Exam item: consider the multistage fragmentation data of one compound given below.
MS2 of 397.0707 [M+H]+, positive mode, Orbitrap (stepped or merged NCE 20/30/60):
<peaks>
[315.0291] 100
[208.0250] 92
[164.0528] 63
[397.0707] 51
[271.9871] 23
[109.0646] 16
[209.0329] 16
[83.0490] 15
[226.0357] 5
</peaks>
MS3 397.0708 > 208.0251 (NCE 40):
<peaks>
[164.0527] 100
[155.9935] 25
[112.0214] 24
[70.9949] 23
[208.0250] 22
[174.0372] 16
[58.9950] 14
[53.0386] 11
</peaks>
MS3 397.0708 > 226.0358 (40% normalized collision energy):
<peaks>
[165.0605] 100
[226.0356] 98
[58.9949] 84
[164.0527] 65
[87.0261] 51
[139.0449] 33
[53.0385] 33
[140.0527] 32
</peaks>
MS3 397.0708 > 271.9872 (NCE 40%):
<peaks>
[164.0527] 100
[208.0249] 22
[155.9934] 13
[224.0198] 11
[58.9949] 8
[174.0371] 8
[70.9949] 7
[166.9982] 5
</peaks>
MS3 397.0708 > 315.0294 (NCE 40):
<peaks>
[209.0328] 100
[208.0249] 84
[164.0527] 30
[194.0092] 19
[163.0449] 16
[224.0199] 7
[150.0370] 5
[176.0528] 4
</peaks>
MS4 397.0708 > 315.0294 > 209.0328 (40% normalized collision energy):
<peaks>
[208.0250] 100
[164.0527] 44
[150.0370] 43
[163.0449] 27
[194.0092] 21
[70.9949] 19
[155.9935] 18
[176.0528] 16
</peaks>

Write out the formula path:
C17H21N2O3S3+ -(C7H11NO3S)-> C10H10NS2+
C17H21N2O3S3+ -(C7H9NO2S)-> C10H12NOS2+
C17H21N2O3S3+ -(C7H11NO)-> C10H10NO2S3+
C17H21N2O3S3+ -(C5H6O)-> C12H15N2O2S3+ -(C2H4NO2S)-> C10H11NS2+
FORMULA	C17H20N2O3S3
SMILES	Cc1nc(-c2cc(S(=O)(=O)NC(C)Cc3ccco3)c(C)s2)sc1C
